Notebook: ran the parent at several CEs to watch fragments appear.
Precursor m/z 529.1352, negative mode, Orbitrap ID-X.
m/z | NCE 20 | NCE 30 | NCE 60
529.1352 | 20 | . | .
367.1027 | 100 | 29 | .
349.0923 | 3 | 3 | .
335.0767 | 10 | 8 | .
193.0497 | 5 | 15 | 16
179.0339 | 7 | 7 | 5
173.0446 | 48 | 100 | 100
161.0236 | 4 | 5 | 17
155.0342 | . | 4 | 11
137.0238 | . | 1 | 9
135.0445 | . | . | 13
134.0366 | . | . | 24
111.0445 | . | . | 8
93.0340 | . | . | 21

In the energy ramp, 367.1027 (C17H19O9-) starts as the base peak and 173.0446 (C7H9O5-) ends as it.
{"adduct": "[M-H]-", "fragments": "367.1027 C17H19O9-; 335.0767 C16H15O8-; 193.0497 C10H9O4-; 173.0446 C7H9O5-; 161.0236 C9H5O3-; 155.0342 C7H7O4-; 135.0445 C8H7O2-; 134.0366 C8H6O2-", "formula": "C26H26O12", "np_class": "Shikimates and Phenylpropanoids; Phenylpropanoids (C6-C3)", "smiles": "COc1cc(C=CC(=O)OC2CC(O)(C(=O)O)CC(O)C2OC(=O)C=Cc2ccc(O)c(O)c2)ccc1O", "name": "4-Caffeoyl-5-feruloylquinic acid", "reported_from": "Coffea canephora"}
